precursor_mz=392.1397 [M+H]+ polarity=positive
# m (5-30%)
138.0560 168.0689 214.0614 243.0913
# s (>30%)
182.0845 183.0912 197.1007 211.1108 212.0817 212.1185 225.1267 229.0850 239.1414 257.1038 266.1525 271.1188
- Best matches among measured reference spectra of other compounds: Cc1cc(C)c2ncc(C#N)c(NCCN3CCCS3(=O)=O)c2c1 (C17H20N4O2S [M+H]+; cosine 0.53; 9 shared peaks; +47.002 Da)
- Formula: C17H21N5O4S
- The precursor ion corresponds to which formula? C17H22N5O4S+
- Peak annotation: 271.1188 C14H15N4O2+; 257.1038 C13H13N4O2+; 243.0913 C9H15N4O2S+; 214.0614 C11H8N3O2+; 212.1185 C13H14N3+; 212.0817 C12H10N3O+
- What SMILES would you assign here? CCc1cc(N2CCN(S(C)(=O)=O)CC2)nc(-c2ccc([N+](=O)[O-])cc2)n1
- MS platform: Bruker timsTOF Pro 2
- CE: 60 eV
- Collision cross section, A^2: 193.4
